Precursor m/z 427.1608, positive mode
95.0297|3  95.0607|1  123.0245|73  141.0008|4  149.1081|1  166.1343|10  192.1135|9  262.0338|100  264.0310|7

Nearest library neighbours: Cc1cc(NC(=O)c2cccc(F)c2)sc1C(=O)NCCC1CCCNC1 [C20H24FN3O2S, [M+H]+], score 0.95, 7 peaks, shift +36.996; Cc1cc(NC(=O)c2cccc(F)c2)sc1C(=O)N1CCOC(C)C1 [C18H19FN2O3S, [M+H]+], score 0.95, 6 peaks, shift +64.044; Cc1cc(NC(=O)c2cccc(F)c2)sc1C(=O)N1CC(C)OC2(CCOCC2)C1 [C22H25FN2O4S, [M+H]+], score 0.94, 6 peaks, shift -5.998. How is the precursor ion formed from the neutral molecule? [M+H]+. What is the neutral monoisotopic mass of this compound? 426.1526. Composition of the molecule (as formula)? C22H23FN4O2S. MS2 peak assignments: 262.0338 C13H9FNO2S+, 192.1135 C10H14N3O+, 166.1343 C9H16N3+, 123.0245 C7H4FO+, 95.0297 C6H4F+. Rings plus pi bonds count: 13. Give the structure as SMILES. n1ccc(C2CCCN(C(=O)c3sc(NC(=O)c4cccc(F)c4)cc3C)C2)n1C. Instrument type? Bruker timsTOF Pro 2. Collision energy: 40 eV. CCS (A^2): 197.6.
